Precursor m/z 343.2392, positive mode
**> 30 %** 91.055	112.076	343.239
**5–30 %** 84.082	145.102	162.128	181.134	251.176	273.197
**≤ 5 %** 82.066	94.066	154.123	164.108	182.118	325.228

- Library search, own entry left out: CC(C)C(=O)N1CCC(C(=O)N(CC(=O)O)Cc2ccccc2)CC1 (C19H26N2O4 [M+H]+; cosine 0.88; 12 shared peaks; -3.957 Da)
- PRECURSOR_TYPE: [M+H]+
- Possible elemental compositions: C21H30N2O2 (+3.5 ppm), C16H31ClN6 (+6.0 ppm), C18H34N2O2S (-6.4 ppm); 20 CHNOPSFCl formulas within 10 ppm
- MolecularFormula: C21H30N2O2
- Determine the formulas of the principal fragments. 273.197 C17H25N2O+, 251.176 C14H23N2O2+, 181.134 C10H17N2O+, 162.128 C11H16N+, 145.102 C11H13+, 112.076 C6H10NO+, 91.055 C7H7+, 84.082 C5H10N+
- Telltale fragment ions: 91.055 = benzyl/tropylium, 84.082 = tetrahydropyridinium (piperidine type)
- Please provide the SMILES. c1(CN(CC(=C)C)C(=O)C2CCN(C(=O)C(C)C)CC2)ccccc1
- Exam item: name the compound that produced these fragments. N-benzyl-N-(2-methylprop-2-en-1-yl)-1-(2-methylpropanoyl)piperidine-4-carboxamide
- MS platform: Bruker timsTOF Pro 2
- CE: 20/40/60 eV combined
- CCS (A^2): 183.1
